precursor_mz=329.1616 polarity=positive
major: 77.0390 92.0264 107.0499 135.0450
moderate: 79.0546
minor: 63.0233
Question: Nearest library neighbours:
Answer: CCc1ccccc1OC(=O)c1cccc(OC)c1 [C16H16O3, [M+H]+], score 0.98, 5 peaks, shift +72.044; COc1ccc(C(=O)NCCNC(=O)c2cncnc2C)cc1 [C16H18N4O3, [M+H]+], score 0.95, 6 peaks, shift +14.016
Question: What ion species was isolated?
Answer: [M+H]+
Question: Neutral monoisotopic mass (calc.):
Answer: 328.1535
Question: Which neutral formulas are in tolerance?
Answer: C17H20N4O3 (+2.4 ppm), C13H25FO8 (+3.0 ppm), C10H17FN10O2 (+7.1 ppm), C12H26F2N4S2 (-7.2 ppm); 44 CHNOPSFCl formulas within 10 ppm
Question: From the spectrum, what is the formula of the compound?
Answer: C17H20N4O3
Question: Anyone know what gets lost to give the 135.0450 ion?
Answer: C9H14N4O
Question: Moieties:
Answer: amide; methoxy; benzene ring; piperazine; pyrimidine
Question: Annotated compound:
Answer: 4-methoxy-2-[4-(4-methoxybenzoyl)piperazin-1-yl]pyrimidine
Question: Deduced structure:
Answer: COc1ccc(C(=O)N2CCN(c3nccc(OC)n3)CC2)cc1
Question: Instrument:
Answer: Bruker timsTOF Pro 2
Question: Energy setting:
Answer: 60 eV
Question: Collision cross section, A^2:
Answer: 174.3
